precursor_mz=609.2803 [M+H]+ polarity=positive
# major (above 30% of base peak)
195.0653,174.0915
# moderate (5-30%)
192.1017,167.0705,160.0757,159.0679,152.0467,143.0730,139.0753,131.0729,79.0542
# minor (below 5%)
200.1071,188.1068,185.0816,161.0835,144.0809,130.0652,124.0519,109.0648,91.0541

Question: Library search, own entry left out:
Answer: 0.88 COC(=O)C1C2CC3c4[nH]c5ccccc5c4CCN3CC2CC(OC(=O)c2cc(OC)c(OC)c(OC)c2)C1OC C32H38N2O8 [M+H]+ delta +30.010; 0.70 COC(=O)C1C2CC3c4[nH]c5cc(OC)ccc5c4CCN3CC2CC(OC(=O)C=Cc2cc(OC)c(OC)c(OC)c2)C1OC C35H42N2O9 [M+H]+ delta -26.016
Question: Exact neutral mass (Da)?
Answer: 608.2734
Question: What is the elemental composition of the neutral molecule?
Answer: C33H40N2O9
Question: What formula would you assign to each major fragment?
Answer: 195.0653 C10H11O4+; 174.0915 C11H12NO+; 167.0705 C9H11O3+; 159.0679 C10H9NO+; 152.0467 C8H8O3+
Question: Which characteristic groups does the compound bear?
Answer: ester, methoxy, tertiary amine, benzene ring, indole, piperidine
Question: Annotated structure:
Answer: COC(=O)C1C2CC3c4[nH]c5cc(OC)ccc5c4CCN3CC2CC(OC(=O)c2cc(OC)c(OC)c(OC)c2)C1OC
Question: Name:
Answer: reserpine
Question: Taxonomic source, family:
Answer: Apocynaceae
Question: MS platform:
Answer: Orbitrap ID-X
Question: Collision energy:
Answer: NCE 60
